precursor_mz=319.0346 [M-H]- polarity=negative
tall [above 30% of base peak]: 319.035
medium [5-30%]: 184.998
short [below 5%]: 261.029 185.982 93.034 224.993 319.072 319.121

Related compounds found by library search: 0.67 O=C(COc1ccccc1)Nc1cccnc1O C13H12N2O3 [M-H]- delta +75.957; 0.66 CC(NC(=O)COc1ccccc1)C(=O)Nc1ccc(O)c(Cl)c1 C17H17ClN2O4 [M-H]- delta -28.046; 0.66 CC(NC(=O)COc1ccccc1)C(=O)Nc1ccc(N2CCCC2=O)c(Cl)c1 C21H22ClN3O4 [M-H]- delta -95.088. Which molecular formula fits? C15H10F2N2O2S. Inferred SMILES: s1c(NC(=O)COc2ccccc2)nc2c(F)cc(F)cc12. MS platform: Orbitrap ID-X. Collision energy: 20% (normalized).
